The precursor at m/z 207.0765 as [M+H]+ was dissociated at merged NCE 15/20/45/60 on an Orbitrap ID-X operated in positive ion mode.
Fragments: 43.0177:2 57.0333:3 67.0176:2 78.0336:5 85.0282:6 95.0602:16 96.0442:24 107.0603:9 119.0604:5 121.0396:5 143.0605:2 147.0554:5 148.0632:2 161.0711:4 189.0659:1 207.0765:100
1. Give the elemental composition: C10H10N2O3
2. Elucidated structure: CC1(C(=O)O)CC(=O)N=C2C=CC=CN21
